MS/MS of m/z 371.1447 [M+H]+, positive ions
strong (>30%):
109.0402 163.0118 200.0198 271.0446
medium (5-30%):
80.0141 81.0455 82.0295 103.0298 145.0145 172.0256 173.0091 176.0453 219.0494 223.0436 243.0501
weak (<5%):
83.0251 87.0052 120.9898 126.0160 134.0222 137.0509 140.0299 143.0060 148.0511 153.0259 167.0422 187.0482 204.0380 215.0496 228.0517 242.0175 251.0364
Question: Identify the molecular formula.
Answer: C15H17F3N6O2
Question: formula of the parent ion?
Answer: C15H18F3N6O2+
Question: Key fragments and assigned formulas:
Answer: 271.0446 C10H6F3N4O2+, 243.0501 C9H6F3N4O+, 219.0494 C7H6F3N4O+, 163.0118 C5H2F3N2O+
Question: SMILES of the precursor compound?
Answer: COc1ccc(-n2ncc(C(=O)N3CCCNCC3)c2C(F)(F)F)nn1
Question: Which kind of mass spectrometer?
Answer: Bruker timsTOF Pro 2
Question: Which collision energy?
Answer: 60 eV
Question: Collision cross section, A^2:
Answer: 187.2
